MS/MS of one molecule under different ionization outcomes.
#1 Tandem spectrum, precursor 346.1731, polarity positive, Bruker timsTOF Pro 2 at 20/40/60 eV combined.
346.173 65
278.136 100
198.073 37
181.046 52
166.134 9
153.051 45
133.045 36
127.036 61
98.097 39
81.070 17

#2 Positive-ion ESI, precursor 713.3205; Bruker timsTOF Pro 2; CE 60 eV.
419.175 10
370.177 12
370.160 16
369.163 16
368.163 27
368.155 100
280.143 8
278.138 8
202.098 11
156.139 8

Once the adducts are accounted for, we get 345.1658 from 346.1731 as [M+H]+, 345.1656 from 713.3205 as [2M+Na]+.
1. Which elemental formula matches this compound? C19H21F2N3O
2. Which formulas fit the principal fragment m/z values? from the [M+H]+ precursor, 278.136 C16H18F2NO+; 181.046 C10H7F2O+; 153.051 C9H7F2+; 127.036 C7H5F2+; 98.097 C6H12N+
3. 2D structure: O=C(NC1CCCCC1n1cccn1)C1CC1c1c(F)cccc1F
